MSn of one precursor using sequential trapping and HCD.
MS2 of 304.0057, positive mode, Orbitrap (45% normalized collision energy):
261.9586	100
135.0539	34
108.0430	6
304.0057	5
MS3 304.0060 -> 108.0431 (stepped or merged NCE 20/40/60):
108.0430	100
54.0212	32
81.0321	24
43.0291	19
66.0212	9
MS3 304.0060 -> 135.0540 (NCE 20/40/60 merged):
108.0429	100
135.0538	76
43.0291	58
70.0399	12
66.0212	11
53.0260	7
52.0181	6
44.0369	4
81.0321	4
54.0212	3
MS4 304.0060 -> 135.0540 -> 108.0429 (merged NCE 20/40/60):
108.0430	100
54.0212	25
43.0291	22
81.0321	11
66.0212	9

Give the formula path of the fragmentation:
C8H11IN5+ -(C3H6I)-> C5H5N5+ -(CHN)-> C4H4N4+
Adduct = [M+H]+
Formula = C8H10IN5
Smiles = CC(C)n1nc(I)c2c(N)ncnc21
